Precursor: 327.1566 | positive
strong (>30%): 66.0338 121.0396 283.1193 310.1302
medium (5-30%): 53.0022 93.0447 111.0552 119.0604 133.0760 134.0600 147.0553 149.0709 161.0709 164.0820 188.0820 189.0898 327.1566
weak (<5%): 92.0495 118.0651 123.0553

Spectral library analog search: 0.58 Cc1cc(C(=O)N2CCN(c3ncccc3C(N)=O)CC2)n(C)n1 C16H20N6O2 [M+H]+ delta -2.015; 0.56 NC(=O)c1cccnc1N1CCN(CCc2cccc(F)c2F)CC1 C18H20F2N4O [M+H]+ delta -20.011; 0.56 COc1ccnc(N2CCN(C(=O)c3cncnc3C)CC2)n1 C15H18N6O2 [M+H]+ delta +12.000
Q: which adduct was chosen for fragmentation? [M+H]+
State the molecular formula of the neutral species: C16H18N6O2
What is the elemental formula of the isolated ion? C16H19N6O2+
Major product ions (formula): 310.1302 C16H16N5O2+; 164.0820 C8H10N3O+; 161.0709 C9H9N2O+; 121.0396 C6H5N2O+; 66.0338 C4H4N+
Can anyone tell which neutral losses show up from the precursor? H3N (ammonia) to 310.1302
Write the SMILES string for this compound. Cc1ncncc1C(=O)N1CCN(c2ncccc2C(N)=O)CC1
Which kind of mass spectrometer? Orbitrap ID-X, MSn scans merged into one pseudo-MS2
Collision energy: NCE 20/30/40/60 merged
